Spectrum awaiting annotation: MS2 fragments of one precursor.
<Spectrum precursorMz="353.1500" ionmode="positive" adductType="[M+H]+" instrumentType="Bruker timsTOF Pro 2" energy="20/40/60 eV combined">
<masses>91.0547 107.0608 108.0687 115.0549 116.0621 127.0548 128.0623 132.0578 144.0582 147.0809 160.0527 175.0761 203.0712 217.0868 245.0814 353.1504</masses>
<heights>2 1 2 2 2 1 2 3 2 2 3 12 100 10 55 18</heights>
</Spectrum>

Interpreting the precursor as [M+H]+ gives M = 353.1500 - 1.0073, i.e. 352.1427 Da.
Formula: C20H20N2O4, +1.2 ppm, RDBE 12 (one of 76 candidates at 10 ppm).
Explaining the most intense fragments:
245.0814 C14H13O4+, loss of C6H8N2
217.0868 C13H13O3+, loss of C7H8N2O
203.0712 C12H11O3+, loss of C8H10N2O
175.0761 C11H11O2+, loss of C9H10N2O2
160.0527 C10H8O2+, loss of C10H13N2O2
132.0578 C9H8O+, loss of C11H13N2O3
Fragment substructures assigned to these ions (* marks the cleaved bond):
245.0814 *C(=O)CCc1c(C)c2ccc(OC)cc2oc1=O
217.0868 *CCc1c(C)c2ccc(OC)cc2oc1=O
203.0712 *Cc1c(C)c2ccc(OC)cc2oc1=O
175.0761 *Cc1c(C)c2ccc(*)cc2oc1=O
Structure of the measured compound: 3-(7-methoxy-4-methyl-2-oxo-2H-chromen-3-yl)-N-(pyridin-4-ylmethyl)propanamide, C20H20N2O4, COc1ccc2c(C)c(CCC(=O)NCc3ccncc3)c(=O)oc2c1.
